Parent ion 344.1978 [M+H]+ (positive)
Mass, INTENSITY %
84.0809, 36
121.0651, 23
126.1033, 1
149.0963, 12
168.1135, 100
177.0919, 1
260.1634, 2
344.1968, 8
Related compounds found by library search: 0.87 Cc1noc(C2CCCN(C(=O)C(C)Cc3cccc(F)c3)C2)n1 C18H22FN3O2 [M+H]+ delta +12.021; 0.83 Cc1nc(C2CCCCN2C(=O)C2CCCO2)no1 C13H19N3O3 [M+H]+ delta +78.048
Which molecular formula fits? C19H25N3O3
List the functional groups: amide; methoxy; benzene ring; piperidine
SMILES: COc1ccc(CC(C)C(=O)N2CCCCC2c2noc(C)n2)cc1
Instrument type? Bruker timsTOF Pro 2
Collision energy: 20 eV
CCS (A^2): 177.1
